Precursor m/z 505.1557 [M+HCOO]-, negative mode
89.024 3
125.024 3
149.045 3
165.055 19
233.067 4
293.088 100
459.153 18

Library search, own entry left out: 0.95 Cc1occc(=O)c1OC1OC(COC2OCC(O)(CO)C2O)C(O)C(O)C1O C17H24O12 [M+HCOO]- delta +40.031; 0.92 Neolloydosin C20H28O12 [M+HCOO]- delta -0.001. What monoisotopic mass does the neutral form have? 460.1581. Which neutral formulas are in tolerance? C14H29FN6O6S2 (+0.2 ppm), C23H18F2N8O (+0.7 ppm), C20H28O12 (-1.3 ppm); 145 CHNOPSFCl formulas within 5 ppm. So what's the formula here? C20H28O12. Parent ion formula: C21H29O14-. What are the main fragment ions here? 459.153 C20H27O12-, 293.088 C11H17O9-, 165.055 C9H9O3-. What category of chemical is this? Organic oxygen compounds / Organooxygen compounds. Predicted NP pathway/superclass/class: Polyketides / Phloroglucinols / Acyl phloroglucinols. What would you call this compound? Apiopaeonoside. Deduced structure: COc1ccc(C(C)=O)c(OC2OC(COC3OCC(O)(CO)C3O)C(O)C(O)C2O)c1. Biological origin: Paeonia suffruticosa. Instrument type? Orbitrap ID-X. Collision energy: 15% (normalized).
